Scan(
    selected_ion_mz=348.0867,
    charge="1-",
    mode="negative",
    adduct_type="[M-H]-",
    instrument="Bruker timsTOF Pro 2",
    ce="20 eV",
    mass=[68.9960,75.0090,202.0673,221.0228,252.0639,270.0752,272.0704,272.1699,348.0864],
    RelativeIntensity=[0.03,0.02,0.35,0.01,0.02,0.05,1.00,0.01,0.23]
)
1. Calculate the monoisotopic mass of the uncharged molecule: 349.0937
2. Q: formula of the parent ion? C15H14F4NO4-
3. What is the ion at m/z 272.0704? C13H10F4NO-
4. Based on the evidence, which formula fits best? C15H15F4NO4
5. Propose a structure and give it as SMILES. COCC1(C(=O)O)CCCN1C(=O)c1ccc(F)cc1C(F)(F)F
